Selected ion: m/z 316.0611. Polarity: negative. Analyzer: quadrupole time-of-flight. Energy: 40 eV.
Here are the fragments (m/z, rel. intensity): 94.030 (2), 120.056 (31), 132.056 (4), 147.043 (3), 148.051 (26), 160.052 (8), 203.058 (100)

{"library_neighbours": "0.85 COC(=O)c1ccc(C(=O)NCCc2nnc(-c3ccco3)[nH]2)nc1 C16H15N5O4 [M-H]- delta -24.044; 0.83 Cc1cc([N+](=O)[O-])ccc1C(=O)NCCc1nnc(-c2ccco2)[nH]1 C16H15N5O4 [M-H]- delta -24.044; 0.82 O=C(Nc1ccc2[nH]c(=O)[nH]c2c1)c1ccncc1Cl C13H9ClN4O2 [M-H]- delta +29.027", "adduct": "[M-H]-", "candidate_formulas": "C14H12ClN5O2 (+1.3 ppm), C12H11N7O2S (-3.5 ppm), C12H8F5N5 (-5.1 ppm); 68 CHNOPSFCl formulas within 10 ppm", "formula": "C14H12ClN5O2", "fragments": "203.058 C9H7N4O2-; 148.051 C7H6N3O-; 120.056 C6H6N3-", "smiles": "O=C(NCCc1nnc(-c2ccco2)[nH]1)c1ncccc1Cl"}
